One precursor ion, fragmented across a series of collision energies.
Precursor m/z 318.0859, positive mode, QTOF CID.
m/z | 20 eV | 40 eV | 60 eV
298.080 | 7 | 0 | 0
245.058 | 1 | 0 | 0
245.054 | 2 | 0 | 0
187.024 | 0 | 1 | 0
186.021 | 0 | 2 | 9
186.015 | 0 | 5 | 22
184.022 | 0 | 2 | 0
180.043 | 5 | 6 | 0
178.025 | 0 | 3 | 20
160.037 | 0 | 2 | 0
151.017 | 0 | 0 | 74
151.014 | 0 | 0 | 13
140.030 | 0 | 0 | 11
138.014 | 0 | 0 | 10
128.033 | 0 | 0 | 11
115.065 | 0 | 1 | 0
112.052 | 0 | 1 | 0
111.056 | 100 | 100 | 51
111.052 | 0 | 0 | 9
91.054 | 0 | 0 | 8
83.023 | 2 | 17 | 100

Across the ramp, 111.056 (C5H7N2O+) is the base peak at the low end and 83.023 (C3H3N2O+) at the high end.
{"adduct": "[M+H]+", "fragments": "140.030 C7H4F2N+, 138.014 C7H2F2N+, 111.056 C5H7N2O+, 83.023 C3H3N2O+", "formula": "C13H11F4N3O2", "smiles": "CN(CCC#N)C(=O)C(=O)Nc1cc(C(F)(F)F)ccc1F", "name": "N-(2-cyanoethyl)-N'-[2-fluoro-5-(trifluoromethyl)phenyl]-N-methylethanediamide"}
